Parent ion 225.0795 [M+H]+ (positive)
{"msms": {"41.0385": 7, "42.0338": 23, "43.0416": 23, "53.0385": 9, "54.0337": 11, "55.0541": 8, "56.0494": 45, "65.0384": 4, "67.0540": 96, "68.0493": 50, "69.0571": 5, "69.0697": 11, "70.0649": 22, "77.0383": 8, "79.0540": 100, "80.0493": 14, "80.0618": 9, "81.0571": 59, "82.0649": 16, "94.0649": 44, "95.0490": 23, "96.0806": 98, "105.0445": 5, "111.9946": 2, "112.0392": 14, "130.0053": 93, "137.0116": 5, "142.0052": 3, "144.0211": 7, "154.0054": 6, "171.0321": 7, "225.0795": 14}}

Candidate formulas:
C7H14FN2O3P (-1.7 ppm), C11H13ClN2O (+2.6 ppm), C9H12N4OS (-4.3 ppm), C9H18ClO2P (-4.8 ppm); 8 CHNOPSFCl formulas within 5 ppm
Candidate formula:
C11H13ClN2O
Q: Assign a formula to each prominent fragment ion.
130.0053 C5H5ClNO+, 96.0806 C6H10N+, 94.0649 C6H8N+, 81.0571 C5H7N+, 79.0540 C6H7+, 68.0493 C4H6N+, 67.0540 C5H7+, 56.0494 C3H6N+
The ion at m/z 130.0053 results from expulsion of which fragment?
C6H9N
Elucidated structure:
Clc1ccc(OCC2CC3CC3N2)cn1
Putative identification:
Ropanicant
Instrument:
Orbitrap ID-X
Collision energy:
45% (normalized)
